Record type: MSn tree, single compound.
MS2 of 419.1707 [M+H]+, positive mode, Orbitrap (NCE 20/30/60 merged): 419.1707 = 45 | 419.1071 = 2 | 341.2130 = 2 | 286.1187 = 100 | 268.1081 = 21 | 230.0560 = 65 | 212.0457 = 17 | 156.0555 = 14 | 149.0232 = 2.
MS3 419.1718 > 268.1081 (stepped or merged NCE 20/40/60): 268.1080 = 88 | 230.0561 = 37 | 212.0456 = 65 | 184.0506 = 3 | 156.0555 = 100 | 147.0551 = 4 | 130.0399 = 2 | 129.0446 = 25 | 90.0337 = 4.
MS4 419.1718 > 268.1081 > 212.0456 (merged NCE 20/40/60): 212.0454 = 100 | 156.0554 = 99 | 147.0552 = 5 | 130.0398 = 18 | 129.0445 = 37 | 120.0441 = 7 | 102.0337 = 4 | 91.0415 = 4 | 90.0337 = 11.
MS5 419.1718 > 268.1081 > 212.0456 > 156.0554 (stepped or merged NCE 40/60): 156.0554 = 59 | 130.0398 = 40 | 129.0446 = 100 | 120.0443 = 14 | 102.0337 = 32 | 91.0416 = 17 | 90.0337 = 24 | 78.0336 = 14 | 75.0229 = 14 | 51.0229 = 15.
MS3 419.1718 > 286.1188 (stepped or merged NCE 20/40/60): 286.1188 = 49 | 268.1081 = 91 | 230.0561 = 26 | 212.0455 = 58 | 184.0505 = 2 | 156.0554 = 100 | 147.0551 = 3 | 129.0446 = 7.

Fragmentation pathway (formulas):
C23H23N4O4+ -(C8H9NO2)-> C15H14N3O2+ -(C4H8)-> C11H6N3O2+ -(C2O2)-> C9H6N3+
Formula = C23H22N4O4
Smiles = CC(C)Cn1c(=O)c2cc(C(=O)Nc3ccc4c(c3)OCCO4)nn2c2ccccc21
Name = N-(2,3-DIHYDRO-1,4-BENZODIOXIN-6-YL)-5-(2-METHYLPROPYL)-4-OXO-4H,5H-PYRAZOLO[1,5-A]QUINOXALINE-2-CARBOXAMIDE
